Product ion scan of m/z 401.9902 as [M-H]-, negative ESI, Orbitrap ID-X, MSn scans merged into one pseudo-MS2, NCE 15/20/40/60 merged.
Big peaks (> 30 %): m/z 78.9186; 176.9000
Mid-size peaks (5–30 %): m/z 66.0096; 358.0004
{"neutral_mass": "402.9990", "formula": "C17H14BrN3O2S", "neutral_losses": "CO2 (carbon dioxide) to 358.0004", "diagnostic_ions": "78.9186 = bromide", "name": "Lesinurad", "smiles": "O=C(O)CSc1nnc(Br)n1-c1ccc(C2CC2)c2ccccc12"}
